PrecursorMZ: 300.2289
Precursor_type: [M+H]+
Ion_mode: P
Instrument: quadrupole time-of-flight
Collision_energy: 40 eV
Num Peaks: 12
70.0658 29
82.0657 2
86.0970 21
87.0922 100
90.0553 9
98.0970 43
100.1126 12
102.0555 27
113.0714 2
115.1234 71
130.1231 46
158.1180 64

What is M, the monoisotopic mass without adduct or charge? 299.2209
Formula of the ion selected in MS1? C15H30N3O3+
Fragment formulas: 158.1180 C8H16NO2+; 130.1231 C7H16NO+; 115.1234 C6H15N2+; 98.0970 C6H12N+; 87.0922 C4H11N2+
Can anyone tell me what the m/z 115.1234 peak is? C6H15N2+
Q: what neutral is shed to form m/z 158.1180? C7H14N2O
Fingerprint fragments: 86.0970 = leucine/isoleucine immonium, 70.0658 = pyrrolinium (proline/pyrrolidine immonium)
What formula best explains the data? C15H29N3O3
How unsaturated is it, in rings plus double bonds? 3
Which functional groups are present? amide; methoxy; tertiary amine; pyrrolidine
Write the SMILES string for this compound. C(C(C)C)C(NC(=O)COC)C(=O)N1CCC(N(C)C)C1
